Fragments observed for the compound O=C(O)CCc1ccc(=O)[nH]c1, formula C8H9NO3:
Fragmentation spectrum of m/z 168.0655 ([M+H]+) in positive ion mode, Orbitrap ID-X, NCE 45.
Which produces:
43.018 = 3.9%
53.038 = 11.2%
67.054 = 11.3%
77.038 = 13.1%
78.034 = 3.9%
79.054 = 6.3%
80.049 = 45.6%
94.065 = 20.1%
95.049 = 20.7%
96.044 = 13.9%
104.049 = 66.0%
108.044 = 90.1%
109.052 = 100.0%
122.060 = 50.2%
150.055 = 3.9%
168.066 = 30.1%
